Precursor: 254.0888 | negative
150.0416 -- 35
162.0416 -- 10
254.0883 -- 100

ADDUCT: [M-H]-
CANDIDATE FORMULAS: C11H20Cl2FN (+1.5 ppm), C9H13N5O4 (-2.7 ppm), C10H14FN5S (+2.7 ppm), C9H16ClF2N3O (+4.2 ppm), C8H16F2N3O2P (+4.9 ppm); 9 CHNOPSFCl formulas within 5 ppm
FORMULA: C9H13N5O4
FRAGMENTS: 162.0416 C6H4N5O-; 150.0416 C5H4N5O-
RDBE: 6
NP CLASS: Alkaloids; Pseudoalkaloids; pteridine alkaloids
SMILES: Nc1nc(=O)c2ncn(COC(CO)CO)c2[nH]1
NAME: Ganciclovir
INSTRUMENT: Orbitrap ID-X
COLLISION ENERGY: NCE 20
